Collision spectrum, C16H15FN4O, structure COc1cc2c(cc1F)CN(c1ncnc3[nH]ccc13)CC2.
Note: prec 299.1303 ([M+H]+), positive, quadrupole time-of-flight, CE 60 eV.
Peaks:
strong (>30%): 93.0448 118.0405 [C6H4N3+] 147.0672
medium (5-30%): 92.0370 107.0482 [C7H7O+] 109.0450 [C7H6F+] 120.0562 122.0530 [C8H7F+] 133.0448 [C9H6F+] 134.0552
weak (<5%): 91.0291 103.0297 115.0548 149.0405 [C9H6FO+]
Ion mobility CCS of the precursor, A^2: 171.1
